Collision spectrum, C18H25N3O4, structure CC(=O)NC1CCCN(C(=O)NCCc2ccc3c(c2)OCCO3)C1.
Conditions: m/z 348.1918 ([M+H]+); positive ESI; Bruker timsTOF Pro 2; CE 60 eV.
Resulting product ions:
m/e;Height;assignment
84.081;100;C5H10N+
127.087;13;C6H11N2O+
126.092;9;C7H12NO+
91.055;6;C7H7+
82.065;6;C5H8N+
163.076;5;C10H11O2+
67.055;3;C5H7+
100.076;3;C5H10NO+
119.050;2;C8H7O+
CCS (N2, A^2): 176.9
